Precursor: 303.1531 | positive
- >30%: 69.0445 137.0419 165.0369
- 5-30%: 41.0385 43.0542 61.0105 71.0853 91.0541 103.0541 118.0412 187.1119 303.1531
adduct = [M+H]+
neutral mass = 302.1453
formula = C17H22N2OS
groups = thioether; benzene ring; imidazole
smiles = CCCCCOc1ccccc1C(=CSC)n1ccnc1
name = Neticonazole
instrument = Orbitrap ID-X
collision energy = stepped or merged NCE 20/30/60
